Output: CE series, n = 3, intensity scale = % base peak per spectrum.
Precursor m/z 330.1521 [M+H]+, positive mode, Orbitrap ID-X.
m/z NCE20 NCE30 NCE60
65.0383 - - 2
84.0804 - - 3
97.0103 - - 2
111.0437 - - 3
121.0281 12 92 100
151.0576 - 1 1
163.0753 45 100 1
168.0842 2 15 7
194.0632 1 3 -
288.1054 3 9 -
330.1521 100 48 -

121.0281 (C7H5O2+) becomes the base peak at high energy, while 330.1521 (C19H24NO2S+) holds that role at low energy.
1. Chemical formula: C19H23NO2S
2. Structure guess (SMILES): c1sccc1C1CCN(C(=O)c2ccc(OC(C)C)cc2)CC1
